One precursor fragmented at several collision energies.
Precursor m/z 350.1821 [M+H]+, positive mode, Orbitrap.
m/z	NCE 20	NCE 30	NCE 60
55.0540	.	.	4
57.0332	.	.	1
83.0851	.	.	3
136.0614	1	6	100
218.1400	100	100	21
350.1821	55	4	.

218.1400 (C11H16N5+) dominates at low energy and 136.0614 (C5H6N5+) at high energy.
Note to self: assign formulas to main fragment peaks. 218.1400 C11H16N5+; 136.0614 C5H6N5+
Predicted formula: C16H23N5O4
Propose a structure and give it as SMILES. OCC1OC(n2cnc3c(NC4CCCCC4)ncnc32)C(O)C1O
Structure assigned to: N6-Cyclohexyladenosine
